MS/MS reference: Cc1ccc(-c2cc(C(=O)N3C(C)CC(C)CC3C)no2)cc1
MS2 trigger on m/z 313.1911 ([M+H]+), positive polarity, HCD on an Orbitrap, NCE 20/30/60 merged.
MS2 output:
(313.1911) 908 C19H25N2O2+
(295.1441) 76
(229.0972) 594 C13H13N2O2+
(203.0814) 646 C11H11N2O2+
(174.1274) 106
(154.1224) 97 C9H16NO+
(130.0648) 140 C9H8N+
(119.0488) 574 C8H7O+
(112.0388) 212
(111.1166) 252 C8H15+
(84.0439) 169 C4H6NO+
(69.0696) 1000 C5H9+
(55.0540) 173 C4H7+
(41.0385) 113 C3H5+
